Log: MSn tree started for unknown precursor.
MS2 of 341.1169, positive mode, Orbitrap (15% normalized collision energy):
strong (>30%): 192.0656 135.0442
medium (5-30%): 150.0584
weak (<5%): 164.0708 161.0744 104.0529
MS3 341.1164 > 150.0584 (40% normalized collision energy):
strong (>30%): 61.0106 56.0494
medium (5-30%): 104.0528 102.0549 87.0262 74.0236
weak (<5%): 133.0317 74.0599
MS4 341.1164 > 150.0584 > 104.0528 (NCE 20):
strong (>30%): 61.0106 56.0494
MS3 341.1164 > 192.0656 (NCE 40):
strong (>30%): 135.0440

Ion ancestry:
C15H21N2O5S+ -(C10H9NO3)-> C5H12NO2S+ -(CH2O2)-> C4H10NS+
C15H21N2O5S+ -(C5H11NO2S)-> C10H10NO3+
Q: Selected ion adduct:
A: [M+H]+
Q: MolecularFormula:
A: C15H20N2O5S
Q: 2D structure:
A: COc1ccc(C(=O)NCC(=O)NC(CCSC)C(=O)O)cc1
